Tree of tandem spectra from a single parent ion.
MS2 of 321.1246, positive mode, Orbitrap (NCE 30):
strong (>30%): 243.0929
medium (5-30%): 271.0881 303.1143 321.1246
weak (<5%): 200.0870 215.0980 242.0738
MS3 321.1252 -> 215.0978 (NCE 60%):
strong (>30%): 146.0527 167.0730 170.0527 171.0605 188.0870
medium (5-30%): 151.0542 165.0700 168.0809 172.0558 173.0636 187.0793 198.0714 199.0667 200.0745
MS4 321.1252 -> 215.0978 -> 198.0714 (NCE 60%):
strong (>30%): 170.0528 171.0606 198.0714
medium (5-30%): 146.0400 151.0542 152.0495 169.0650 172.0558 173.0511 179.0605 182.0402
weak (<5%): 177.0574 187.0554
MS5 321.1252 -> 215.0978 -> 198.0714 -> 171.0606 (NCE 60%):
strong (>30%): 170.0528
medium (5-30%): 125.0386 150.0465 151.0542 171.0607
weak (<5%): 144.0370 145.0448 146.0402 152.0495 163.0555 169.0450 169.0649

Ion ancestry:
C16H18FN2O4+ -(C3H6O4)-> C13H12FN2+ -(H3N)-> C13H9FN+ -(CHN)-> C12H8F+
Adduct: [M+H]+
Formula: C16H17FN2O4
Smiles: c1c(F)cccc1C1c2c([nH][nH]c2=O)CC(C)(O)C1C(=O)OC
Name: methyl 4-(3-fluorophenyl)-3,6-dihydroxy-6-methyl-4,5,6,7-tetrahydro-1H-indazole-5-carboxylate
